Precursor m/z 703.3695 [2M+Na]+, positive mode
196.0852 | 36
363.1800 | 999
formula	C19H24N4O2
fragments	363.1800 C19H24N4NaO2+; 196.0852 C10H11N3Na+
smiles	CCC(=O)N1CCCC(C(=O)Nc2nccn2Cc2ccccc2)C1
instrument	Bruker timsTOF Pro 2
collision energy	stepped 20/40/60 eV
ccs	268.7
